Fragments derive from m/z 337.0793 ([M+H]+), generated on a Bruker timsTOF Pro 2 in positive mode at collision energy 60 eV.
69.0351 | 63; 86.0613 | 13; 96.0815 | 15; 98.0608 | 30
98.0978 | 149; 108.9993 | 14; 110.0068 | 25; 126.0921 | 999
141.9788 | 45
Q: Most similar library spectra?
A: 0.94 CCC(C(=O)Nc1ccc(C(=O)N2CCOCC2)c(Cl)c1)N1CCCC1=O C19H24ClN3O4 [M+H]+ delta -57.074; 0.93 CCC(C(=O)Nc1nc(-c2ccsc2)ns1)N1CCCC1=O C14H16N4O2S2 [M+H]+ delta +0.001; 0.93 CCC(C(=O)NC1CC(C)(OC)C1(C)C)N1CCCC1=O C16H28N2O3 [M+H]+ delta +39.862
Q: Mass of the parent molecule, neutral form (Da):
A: 336.0715
Q: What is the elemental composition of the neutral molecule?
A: C14H16N4O2S2
Q: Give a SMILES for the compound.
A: O=C(Nc1nc(-c2cccs2)ns1)C(CC)N1CCCC1=O
